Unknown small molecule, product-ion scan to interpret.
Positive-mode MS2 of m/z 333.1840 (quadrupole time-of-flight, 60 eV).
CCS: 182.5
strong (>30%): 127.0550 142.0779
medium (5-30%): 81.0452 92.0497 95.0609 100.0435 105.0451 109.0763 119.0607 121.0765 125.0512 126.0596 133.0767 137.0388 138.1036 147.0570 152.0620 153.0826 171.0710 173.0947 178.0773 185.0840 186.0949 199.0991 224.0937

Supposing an [M+H]+ ion, M works out to 333.1840 - 1.0073 = 332.1767 Da.
We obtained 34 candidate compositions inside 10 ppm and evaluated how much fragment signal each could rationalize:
C16H21FN6O +1.9 ppm, 92%
C14H26FN4O2P -3.1 ppm, 91%
C16H24N6S -4.8 ppm, 89%
C19H20N6 +5.4 ppm, 85%
Explained-intensity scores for C16H21FN6O and C14H26FN4O2P are indistinguishable; the molecular formula is C16H21FN6O (+1.9 ppm, RDBE 9).
Annotated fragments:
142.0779 C6H9FN3+, loss of C10H13N3O
126.0596 C6H7FN2+, loss of C10H15N4O
119.0607 C7H7N2+, loss of C9H15FN4O
109.0763 C6H9N2+, loss of C10H13FN4O
105.0451 C6H5N2+, loss of C10H17FN4O
92.0497 C6H6N+, loss of C10H16FN5O
81.0452 C4H5N2+, loss of C12H17FN4O
Pieces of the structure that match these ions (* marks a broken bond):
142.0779 *Nc1ncnc(CC)c1F
126.0596 *c1ncnc(CC)c1F
109.0763 *C(*)c1cnn(CC)c1
105.0451 *c1ncnc(CC)c1*
Verdict: CCc1ncnc(NC2CCC(=O)NC2c2cnn(CC)c2)c1F (formula C16H21FN6O).
